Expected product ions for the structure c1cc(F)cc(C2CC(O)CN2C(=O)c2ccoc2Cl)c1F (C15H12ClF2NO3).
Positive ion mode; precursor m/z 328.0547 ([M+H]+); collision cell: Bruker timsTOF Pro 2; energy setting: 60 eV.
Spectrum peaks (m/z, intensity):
(72.985,23) C3H2Cl+
(86.964,35)
(100.979,8) C4H2ClO+
(128.974,100) C5H2ClO2+
